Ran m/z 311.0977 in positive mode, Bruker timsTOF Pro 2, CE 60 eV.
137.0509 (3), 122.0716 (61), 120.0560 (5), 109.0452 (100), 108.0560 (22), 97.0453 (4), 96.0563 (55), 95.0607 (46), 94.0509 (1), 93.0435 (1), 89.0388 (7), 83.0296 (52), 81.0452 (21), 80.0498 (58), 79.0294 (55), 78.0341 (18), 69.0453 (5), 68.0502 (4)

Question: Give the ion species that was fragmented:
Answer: [M+H]+
Question: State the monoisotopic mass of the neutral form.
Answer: 310.0900
Question: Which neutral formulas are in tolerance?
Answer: C13H15FN4O2S (+1.4 ppm), C16H20ClO2P (+4.8 ppm), C10H14ClF3N6 (-5.3 ppm), C14H16FN2O3P (+7.0 ppm); 57 CHNOPSFCl formulas within 10 ppm
Question: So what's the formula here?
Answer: C13H15FN4O2S
Question: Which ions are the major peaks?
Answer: 122.0716 C6H8N3+, 109.0452 C7H6F+, 108.0560 C5H6N3+, 81.0452 C4H5N2+, 79.0294 C4H3N2+
Question: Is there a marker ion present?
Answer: 109.0452 = fluorobenzyl
Question: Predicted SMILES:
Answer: Cc1ccc(F)c(S(=O)(=O)NCCNc2ncccn2)c1
